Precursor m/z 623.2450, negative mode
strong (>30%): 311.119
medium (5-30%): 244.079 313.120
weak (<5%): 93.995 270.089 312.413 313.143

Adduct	[2M-H]-
Formula	C13H20N4O3S
Smiles	Cn1cc(C2OCCCC2NS(=O)(=O)CCCC#N)cn1
Instrument	Bruker timsTOF Pro 2
Collision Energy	40 eV
Ccs	233.6
